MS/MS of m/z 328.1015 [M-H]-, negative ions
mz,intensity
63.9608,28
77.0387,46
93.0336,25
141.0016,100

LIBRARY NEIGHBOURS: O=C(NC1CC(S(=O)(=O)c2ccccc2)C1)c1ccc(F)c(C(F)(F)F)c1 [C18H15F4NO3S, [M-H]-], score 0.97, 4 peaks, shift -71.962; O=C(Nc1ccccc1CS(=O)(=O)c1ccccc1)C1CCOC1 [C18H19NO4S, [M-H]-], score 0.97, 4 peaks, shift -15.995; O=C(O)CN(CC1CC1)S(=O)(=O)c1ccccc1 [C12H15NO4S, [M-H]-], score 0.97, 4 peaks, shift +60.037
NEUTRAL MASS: 329.1086
FORMULA: C18H19NO3S
SMILES: CC1CC1C(=O)Nc1ccccc1CS(=O)(=O)c1ccccc1
INSTRUMENT: Bruker timsTOF Pro 2
COLLISION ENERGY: 60 eV
CCS: 179.6
